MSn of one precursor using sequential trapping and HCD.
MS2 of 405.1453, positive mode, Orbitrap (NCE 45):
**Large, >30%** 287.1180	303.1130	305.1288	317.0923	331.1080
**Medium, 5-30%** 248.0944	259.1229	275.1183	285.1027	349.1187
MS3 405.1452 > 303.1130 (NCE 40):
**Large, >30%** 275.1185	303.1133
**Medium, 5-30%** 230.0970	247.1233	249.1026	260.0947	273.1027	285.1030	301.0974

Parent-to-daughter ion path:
C23H21N2O5+ -(C4H6O3)-> C19H15N2O2+
1. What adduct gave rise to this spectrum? [M+H]+
2. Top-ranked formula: C23H20N2O5
3. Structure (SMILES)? CCC(=O)OC1(CC)C(=O)OCc2c1cc1n(c2=O)Cc2cc3ccccc3nc2-1
4. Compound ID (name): Camptothecin-20-O-propionate
